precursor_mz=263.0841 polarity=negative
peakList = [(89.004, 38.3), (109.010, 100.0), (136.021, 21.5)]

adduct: [M-H]-
formula: C13H13FN2O3
smiles: O=c1c2c(F)ccc(O)c2cnn1C1CCOCC1
instrument: Bruker timsTOF Pro 2
collision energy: 40 eV
ccs: 158.0
